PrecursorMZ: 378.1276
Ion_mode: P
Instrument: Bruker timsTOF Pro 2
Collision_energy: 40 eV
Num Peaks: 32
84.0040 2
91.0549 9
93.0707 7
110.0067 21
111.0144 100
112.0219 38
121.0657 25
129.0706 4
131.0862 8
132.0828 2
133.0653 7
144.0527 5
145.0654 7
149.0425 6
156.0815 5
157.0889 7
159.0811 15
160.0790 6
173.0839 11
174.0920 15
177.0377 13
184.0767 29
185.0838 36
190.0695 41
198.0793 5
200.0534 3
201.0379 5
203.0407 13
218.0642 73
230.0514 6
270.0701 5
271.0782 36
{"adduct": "[M+H]+", "formula": "C21H19N3O2S", "smiles": "Cc1ccc(OCc2nc(Cn3cnc4c(C)cccc4c3=O)cs2)cc1"}
